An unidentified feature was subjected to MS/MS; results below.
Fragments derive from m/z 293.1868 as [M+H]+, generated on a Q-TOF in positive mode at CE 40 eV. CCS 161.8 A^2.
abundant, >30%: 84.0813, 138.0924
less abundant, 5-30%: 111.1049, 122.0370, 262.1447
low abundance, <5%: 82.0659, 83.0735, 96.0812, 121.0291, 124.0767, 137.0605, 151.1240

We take [M+H]+, so the intact neutral weighs 293.1868 - 1.0073 = 292.1795 Da.
Got 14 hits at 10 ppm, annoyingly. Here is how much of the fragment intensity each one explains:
C9H24N8OS +0.5 ppm, 83%
C16H24N2O3 +2.8 ppm, 100%
C10H25N6O2P +6.4 ppm, 97%
C9H21FN8O2 +8.1 ppm, 90%
Final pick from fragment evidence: C16H24N2O3, at +2.8 ppm, RDBE 6.
Key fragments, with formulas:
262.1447 C15H20NO3+, loss of methylamine (CH5N)
138.0924 C8H12NO+, loss of C8H13NO2
137.0605 C8H9O2+, loss of C8H16N2O
122.0370 C7H6O2+, loss of C9H19N2O
111.1049 C7H13N+, loss of C9H12NO3
84.0813 C5H10N+, loss of C11H15NO3
Rough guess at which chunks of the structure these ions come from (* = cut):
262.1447 *CC1CCCN1C(=O)CCOc1ccccc1OC
138.0924 *CCC(=O)N1CCCC1C*
137.0605 *COc1ccccc1OC
122.0370 *Oc1ccccc1OC
Which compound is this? 3-(2-methoxyphenoxy)-1-{2-[(methylamino)methyl]pyrrolidin-1-yl}propan-1-one, C16H24N2O3, SMILES CNCC1CCCN1C(=O)CCOc1ccccc1OC.
